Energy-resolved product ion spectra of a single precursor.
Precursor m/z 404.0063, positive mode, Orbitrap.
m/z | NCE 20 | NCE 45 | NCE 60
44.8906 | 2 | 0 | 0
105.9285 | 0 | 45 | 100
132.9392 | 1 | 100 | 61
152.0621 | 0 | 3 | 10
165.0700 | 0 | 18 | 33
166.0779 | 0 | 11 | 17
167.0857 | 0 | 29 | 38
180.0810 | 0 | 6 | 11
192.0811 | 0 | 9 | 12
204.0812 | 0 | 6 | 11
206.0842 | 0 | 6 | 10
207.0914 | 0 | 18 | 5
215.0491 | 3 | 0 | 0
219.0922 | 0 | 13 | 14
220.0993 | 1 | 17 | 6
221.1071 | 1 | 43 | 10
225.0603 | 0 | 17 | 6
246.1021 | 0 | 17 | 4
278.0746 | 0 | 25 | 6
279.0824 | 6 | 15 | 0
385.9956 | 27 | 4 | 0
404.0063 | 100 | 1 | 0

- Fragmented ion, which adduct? [M+H]+
- Which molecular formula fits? C17H14BrN3O2S
- Connectivity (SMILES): O=C(O)CSc1nnc(Br)n1-c1ccc(C2CC2)c2ccccc12
- Identify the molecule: Lesinurad
